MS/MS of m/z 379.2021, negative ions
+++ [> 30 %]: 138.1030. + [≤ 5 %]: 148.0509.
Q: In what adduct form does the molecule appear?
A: [M+Cl]-
Q: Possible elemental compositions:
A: C18H28N6O (+0.7 ppm), C18H36N2S2 (+2.1 ppm), C17H32N2O5 (+4.6 ppm); 11 CHNOPSFCl formulas within 5 ppm
Q: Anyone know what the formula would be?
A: C18H28N6O
Q: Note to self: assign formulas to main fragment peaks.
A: 138.1030 C7H12N3-
Q: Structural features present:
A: urea; pyrazole; pyrimidine
Q: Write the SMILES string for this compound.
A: Cc1nccc(CNC(=O)Nc2cc(C(C)(C)C)nn2C(C)(C)C)n1
Q: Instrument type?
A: Orbitrap ID-X
Q: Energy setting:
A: NCE 60%
